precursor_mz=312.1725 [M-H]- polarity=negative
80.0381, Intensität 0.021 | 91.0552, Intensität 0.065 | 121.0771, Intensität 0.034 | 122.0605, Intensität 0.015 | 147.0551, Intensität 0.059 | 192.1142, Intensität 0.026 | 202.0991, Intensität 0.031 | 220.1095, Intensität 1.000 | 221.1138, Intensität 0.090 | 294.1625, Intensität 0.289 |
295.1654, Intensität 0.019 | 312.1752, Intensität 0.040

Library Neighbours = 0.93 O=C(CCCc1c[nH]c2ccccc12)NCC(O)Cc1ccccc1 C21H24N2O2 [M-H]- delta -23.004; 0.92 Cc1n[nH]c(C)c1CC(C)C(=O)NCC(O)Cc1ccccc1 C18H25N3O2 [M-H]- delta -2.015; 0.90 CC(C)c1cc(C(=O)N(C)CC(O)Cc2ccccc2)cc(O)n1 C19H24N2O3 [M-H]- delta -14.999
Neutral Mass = 313.1790
Candidate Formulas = C18H23N3O2 (+2.4 ppm), C11H20FN9O (+7.3 ppm), C15H27N3O2S (-8.4 ppm), C13H21F2N7 (-9.2 ppm); 26 CHNOPSFCl formulas within 10 ppm
Formula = C18H23N3O2
Smiles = c1cn2c(n1)CC(C(=O)NC(C)C(O)Cc1ccccc1)CC2
Instrument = Bruker timsTOF Pro 2
Collision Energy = 20/40/60 eV combined
Ccs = 180.2
